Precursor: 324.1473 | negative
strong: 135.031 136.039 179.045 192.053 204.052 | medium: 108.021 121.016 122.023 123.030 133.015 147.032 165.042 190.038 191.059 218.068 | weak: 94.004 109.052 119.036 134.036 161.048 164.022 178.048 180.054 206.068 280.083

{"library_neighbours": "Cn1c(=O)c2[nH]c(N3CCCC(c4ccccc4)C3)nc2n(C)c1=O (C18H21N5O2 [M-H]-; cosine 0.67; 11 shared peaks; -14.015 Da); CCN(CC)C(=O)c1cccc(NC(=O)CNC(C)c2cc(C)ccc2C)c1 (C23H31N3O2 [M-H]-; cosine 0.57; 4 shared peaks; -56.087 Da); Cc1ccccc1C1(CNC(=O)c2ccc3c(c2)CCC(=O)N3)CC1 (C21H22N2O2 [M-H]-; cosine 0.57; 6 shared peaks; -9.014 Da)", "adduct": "[M-H]-", "formula": "C17H19N5O2", "rdbe": "11", "smiles": "Cn1c(=O)[nH]c2nc(N3CCCC(c4ccccc4)C3)[nH]c2c1=O", "instrument": "Bruker timsTOF Pro 2", "collision_energy": "60 eV", "ccs": "183.0"}
